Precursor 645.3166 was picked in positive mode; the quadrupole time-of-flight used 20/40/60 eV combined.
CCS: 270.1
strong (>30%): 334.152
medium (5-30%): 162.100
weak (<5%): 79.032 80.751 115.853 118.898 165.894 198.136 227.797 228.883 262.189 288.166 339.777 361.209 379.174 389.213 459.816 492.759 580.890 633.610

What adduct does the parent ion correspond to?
[2M+Na]+
Empirical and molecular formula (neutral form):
C18H21N3O2
What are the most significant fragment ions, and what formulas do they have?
334.152 C18H21N3NaO2+
Any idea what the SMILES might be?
Cc1ccccc1CCNC(=O)Cn1nc(C2CC2)ccc1=O
